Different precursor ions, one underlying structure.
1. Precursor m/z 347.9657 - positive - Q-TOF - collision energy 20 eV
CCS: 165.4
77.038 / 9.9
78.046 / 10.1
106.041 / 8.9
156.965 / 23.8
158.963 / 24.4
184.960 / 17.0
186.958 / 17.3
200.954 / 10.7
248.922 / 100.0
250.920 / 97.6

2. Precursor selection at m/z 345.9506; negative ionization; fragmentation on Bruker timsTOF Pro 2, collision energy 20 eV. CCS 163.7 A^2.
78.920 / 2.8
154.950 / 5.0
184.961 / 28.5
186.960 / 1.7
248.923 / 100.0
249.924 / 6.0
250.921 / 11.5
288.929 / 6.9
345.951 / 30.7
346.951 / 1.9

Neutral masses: 346.9584 from 347.9657 as [M+H]+, 346.9579 from 345.9506 as [M-H]-.
{"formula": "C10H10BrN3O4S", "fragments": "from the [M+H]+ precursor, 248.922 C7H6BrO3S+; 184.960 C7H6BrO+; 156.965 C6H6Br+; 78.046 C6H6+; 77.038 C6H5+", "smiles": "N(c1noc(C)n1)S(=O)(=O)c1cc(Br)ccc1OC"}
